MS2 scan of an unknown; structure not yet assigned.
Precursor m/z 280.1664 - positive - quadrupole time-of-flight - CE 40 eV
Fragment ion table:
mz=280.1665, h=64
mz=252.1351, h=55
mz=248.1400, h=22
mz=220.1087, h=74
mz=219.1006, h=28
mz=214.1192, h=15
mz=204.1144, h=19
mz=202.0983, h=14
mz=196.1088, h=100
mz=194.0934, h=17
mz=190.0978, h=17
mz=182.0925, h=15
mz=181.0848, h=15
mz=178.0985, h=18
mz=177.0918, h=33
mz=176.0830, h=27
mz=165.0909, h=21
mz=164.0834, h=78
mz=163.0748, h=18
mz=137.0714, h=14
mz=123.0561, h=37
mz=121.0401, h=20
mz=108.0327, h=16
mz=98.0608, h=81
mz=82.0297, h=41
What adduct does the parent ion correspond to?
[M+H]+
Peak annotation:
252.1351 C12H18N3O3+, 220.1087 C11H14N3O2+, 196.1088 C9H14N3O2+, 164.0834 C8H10N3O+, 98.0608 C5H8NO+
Determine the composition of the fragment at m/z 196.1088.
C9H14N3O2+
What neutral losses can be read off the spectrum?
C2H4 (ethylene) to 252.1351
MolecularFormula:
C14H21N3O3
What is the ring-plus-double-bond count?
6
Tentative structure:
COCc1nc(OC)cc(N2CCOC3(CCC3)C2)n1
